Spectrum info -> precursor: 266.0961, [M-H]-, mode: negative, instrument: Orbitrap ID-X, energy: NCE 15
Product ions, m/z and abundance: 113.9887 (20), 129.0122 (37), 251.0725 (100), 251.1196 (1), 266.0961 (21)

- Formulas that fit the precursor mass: C10H19FNO4P (-0.7 ppm), C12H17N3O2S (-2.9 ppm), C13H18NO3P (+3.5 ppm); 9 CHNOPSFCl formulas within 5 ppm
- Anyone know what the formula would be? C12H17N3O2S
- Losses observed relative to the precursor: CH3 (a methyl radical) to 251.0725
- Enter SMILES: COc1cnc(NC(=O)NCC2CC=CCC2)s1
- Name: 1-[(cyclohex-3-en-1-yl)methyl]-3-(5-methoxy-1,3-thiazol-2-yl)urea
